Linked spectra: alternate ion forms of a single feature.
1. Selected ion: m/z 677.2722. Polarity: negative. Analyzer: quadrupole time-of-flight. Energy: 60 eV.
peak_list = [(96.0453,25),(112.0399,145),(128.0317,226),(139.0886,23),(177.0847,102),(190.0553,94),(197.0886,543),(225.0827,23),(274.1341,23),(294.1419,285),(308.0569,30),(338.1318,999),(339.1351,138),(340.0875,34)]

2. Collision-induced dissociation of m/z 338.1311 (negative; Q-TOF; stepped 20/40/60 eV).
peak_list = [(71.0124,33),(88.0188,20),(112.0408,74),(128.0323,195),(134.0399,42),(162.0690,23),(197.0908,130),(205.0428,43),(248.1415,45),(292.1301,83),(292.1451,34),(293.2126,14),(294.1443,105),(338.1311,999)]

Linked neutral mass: 339.1397 from 677.2722 as [2M-H]-, 339.1384 from 338.1311 as [M-H]-
Q: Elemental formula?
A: C16H19F2N3O3
Q: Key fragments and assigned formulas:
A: from the [2M-H]- precursor, 338.1318 C16H18F2N3O3-; 128.0317 C6H4F2N-; 112.0399 C5H6NO2-
Q: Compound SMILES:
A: O=C(O)C1CCC(C(=O)N2CCN(c3cc(F)ccc3F)CC2)N1
Q: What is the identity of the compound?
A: (2S,5R)-5-[4-(2,5-difluorophenyl)piperazine-1-carbonyl]pyrrolidine-2-carboxylic acid
